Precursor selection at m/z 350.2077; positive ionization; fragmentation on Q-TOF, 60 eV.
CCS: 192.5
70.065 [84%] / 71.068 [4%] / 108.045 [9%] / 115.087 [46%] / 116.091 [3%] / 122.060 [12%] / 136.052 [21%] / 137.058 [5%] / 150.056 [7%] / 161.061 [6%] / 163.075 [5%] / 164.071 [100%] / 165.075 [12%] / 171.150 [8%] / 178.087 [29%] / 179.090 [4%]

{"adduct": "[M+H]+", "neutral_mass": "349.2002", "candidate_formulas": "C18H27N3O4 (+0.8 ppm), C12H28N7O3P (+3.7 ppm), C9H26F3N9S (+5.8 ppm), C17H30F2NO2P (+6.3 ppm), C16H24FN7O (-6.3 ppm); 28 CHNOPSFCl formulas within 10 ppm", "formula": "C18H27N3O4", "smiles": "CC(C(=O)Nc1ccc2c(c1)OCCO2)N(C)CC(=O)NC(C)(C)C"}
